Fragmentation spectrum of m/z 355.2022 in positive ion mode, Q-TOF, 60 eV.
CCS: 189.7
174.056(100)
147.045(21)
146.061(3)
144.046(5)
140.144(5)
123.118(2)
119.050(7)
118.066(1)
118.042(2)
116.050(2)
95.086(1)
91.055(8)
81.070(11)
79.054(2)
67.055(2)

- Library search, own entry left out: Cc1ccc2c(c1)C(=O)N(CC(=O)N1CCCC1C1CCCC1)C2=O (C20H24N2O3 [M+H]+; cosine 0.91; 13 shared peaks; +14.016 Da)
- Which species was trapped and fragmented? [M+H]+
- neutral_monoisotopic_mass: 354.1943
- Best-fit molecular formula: C21H26N2O3
- Double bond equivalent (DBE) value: 10
- Functional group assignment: amide; imide; benzene ring; piperidine
- What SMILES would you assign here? Cc1ccc2c(c1)C(=O)N(CCC(=O)N1CCCC3CCCCC31)C2=O
- Name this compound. 2-[3-(decahydroquinolin-1-yl)-3-oxopropyl]-5-methyl-2,3-dihydro-1H-isoindole-1,3-dione
